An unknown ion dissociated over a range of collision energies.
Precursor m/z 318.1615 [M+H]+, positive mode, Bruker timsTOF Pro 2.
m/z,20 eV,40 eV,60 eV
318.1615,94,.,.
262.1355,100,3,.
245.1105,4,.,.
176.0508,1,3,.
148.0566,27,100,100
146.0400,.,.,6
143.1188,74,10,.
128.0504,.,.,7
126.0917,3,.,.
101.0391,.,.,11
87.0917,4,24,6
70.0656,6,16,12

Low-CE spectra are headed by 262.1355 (C14H17FN3O+); high-CE spectra are headed by 148.0566 (C9H7FN+).
formula: C17H20FN3O2
smiles: CCC(=O)N1CCC(NC(=O)Cc2c[nH]c3ccc(F)cc23)C1
